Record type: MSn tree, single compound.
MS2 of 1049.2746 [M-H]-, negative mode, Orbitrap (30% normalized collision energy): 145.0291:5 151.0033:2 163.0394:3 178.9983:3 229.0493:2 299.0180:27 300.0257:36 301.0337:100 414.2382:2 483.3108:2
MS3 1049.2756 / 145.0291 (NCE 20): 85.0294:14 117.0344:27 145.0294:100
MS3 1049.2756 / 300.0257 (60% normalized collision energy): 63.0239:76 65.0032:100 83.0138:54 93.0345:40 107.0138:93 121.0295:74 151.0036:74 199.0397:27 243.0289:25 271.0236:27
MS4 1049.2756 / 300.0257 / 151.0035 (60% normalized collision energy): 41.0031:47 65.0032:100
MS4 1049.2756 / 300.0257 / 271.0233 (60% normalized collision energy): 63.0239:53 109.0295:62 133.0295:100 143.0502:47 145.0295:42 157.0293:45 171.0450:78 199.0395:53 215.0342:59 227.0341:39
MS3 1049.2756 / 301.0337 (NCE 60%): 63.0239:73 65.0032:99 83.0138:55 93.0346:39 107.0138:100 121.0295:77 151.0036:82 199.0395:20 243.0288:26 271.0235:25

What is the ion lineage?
C47H53O27-, minus C38H48O25 gives C9H5O2-
C47H53O27-, minus C32H45O20 gives C15H8O7-, minus CHO gives C14H7O6-
C47H53O27-, minus C32H44O20 gives C15H9O7-
Molecular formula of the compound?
C47H54O27
Biosynthesis-based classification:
Shikimates and Phenylpropanoids > Flavonoids > Flavonols
Name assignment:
Camelliquercetiside A
2D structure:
CC1OC(OCC2OC(Oc3c(-c4ccc(O)c(O)c4)oc4cc(O)cc(O)c4c3=O)C(OC(=O)C=Cc3ccc(O)cc3)C(OC3OCC(O)C(O)C3O)C2O)C(O)C(OC2OC(CO)C(O)C(O)C2O)C1O
Occurs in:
Camellia sinensis
